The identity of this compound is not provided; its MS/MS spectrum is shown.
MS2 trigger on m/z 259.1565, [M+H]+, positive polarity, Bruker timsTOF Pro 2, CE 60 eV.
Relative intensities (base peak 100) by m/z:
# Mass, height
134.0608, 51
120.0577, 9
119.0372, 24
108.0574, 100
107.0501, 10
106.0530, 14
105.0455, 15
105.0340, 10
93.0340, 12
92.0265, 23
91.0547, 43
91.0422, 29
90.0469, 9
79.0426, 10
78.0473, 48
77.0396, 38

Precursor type [M+H]+; M(neutral) = 259.1565 - 1.0073 = 258.1492 Da.
Accurate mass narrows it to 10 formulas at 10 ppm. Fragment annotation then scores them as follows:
C11H19FN4O2 +0.1 ppm, 83%
C12H23N2O2P -1.9 ppm, 83%
C14H18N4O +4.5 ppm, 100%
Fragment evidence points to C14H18N4O; deviation +4.5 ppm, 8 rings plus double bonds.
Annotated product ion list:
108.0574 C5H6N3+, loss of C9H13NO
92.0265 C4H2N3+, loss of C10H17NO
91.0547 C7H7+, loss of C7H12N4O
78.0473 C6H6+, loss of C8H13N4O
77.0396 C6H5+, loss of C8H14N4O; phenyl
The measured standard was 2-(cyclopentylmethyl)-5-(3-methoxyphenyl)-2H-1,2,3,4-tetrazole (C14H18N4O), SMILES c1(-c2cccc(OC)c2)nnn(CC2CCCC2)n1.
